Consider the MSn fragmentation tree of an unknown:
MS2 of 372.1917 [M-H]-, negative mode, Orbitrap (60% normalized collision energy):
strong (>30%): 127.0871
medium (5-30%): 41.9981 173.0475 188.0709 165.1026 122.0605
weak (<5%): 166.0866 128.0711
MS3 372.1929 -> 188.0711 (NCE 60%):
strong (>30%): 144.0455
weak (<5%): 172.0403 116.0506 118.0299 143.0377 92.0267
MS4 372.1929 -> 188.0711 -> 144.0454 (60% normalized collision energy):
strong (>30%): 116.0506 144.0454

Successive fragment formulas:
C20H26N3O4- -(C9H16N2O2)-> C11H10NO2- -(C2H4O)-> C9H6NO-
Which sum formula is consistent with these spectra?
C20H27N3O4
Structure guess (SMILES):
CCC(=O)N1CCCCC1C(=O)NC1CC(=O)N(c2cccc(OC)c2)C1
